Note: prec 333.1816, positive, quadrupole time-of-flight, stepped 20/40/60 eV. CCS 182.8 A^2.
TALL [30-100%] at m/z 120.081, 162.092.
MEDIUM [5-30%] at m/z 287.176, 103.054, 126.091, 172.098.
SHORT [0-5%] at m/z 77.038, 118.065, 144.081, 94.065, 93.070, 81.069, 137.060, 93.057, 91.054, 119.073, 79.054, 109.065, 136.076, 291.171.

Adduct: [M+H]+
Neutral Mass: 332.1736
Precursor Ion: C18H25N2O4+
Formula: C18H24N2O4
Rdbe: 8
Groups: carboxylic acid, amide, benzene ring
Smiles: CC(=O)Nc1cccc(C(C)NC(=O)C2CCC(C(=O)O)CC2)c1
